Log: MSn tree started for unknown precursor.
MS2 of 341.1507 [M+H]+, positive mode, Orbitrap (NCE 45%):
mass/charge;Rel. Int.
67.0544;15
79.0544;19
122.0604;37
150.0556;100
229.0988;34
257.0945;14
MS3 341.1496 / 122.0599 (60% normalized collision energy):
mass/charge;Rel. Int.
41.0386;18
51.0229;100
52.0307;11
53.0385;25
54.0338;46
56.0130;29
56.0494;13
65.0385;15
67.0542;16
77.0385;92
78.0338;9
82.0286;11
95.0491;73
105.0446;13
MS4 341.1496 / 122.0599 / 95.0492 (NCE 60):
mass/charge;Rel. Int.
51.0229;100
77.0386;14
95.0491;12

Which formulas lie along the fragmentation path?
C19H21N2O4+, minus C12H13NO3 gives C7H8NO+, minus CHN gives C6H7O+
Q: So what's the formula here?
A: C19H20N2O4
Q: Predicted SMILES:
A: CCc1cc(C(=O)Nc2ccc3c(c2)OC2(CCCC2)O3)cc(=O)[nH]1
